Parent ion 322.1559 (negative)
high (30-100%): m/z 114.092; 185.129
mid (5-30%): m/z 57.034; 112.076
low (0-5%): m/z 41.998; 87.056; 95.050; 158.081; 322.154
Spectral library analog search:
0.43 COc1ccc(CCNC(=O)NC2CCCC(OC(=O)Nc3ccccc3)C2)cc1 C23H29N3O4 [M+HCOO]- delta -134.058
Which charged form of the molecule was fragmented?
[M-H]-
What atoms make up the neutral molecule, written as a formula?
C16H22FN3O3
Annotated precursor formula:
C16H21FN3O3-
Note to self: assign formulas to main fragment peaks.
185.129 C9H17N2O2-; 114.092 C6H12NO-; 112.076 C6H10NO-; 95.050 C6H7O-; 87.056 C3H7N2O-; 57.034 C3H5O-
Functional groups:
urea, carbamate, benzene ring, aryl fluoride
Proposed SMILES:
CCNC(=O)NC1CCCC(OC(=O)Nc2ccc(F)cc2)C1
Instrument:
Orbitrap ID-X
CE:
NCE 15/20/60 merged
